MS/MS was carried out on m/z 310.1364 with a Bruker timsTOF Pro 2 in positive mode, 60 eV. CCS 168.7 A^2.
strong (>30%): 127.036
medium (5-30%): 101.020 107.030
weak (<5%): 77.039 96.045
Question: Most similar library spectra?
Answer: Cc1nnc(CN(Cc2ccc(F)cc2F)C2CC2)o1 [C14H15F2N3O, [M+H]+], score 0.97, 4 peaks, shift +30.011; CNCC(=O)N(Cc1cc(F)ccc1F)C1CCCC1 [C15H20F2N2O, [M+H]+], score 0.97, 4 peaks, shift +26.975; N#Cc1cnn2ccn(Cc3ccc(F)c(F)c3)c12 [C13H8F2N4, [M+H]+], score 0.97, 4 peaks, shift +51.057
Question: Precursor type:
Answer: [M+H]+
Question: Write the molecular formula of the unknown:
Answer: C15H17F2N3O2
Question: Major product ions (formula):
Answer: 127.036 C7H5F2+
Question: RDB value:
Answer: 8
Question: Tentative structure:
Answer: c1cc(F)c(C(CC)NC(=O)NCc2cc(C)no2)cc1F
